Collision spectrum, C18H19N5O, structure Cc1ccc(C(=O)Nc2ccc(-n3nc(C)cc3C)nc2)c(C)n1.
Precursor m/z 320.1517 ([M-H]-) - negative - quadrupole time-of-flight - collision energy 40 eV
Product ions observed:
95.060/9% 106.066/100% 172.051/25% 172.076/11% 185.084/10% 187.099/52% 213.078/79% 320.152/42%
Ion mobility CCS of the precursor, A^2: 188.7
